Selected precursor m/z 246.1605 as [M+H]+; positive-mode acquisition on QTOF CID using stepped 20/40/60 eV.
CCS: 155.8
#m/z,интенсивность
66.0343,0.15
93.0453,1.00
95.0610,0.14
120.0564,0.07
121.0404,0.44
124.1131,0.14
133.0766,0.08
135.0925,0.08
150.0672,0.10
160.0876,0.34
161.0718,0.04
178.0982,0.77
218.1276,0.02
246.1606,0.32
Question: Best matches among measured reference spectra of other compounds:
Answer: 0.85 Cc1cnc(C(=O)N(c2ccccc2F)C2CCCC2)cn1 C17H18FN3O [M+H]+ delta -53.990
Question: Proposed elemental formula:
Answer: C14H19N3O
Question: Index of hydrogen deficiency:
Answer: 7
Question: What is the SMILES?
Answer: Cc1cnc(C(=O)N(C2CCCC2)C2CC2)cn1
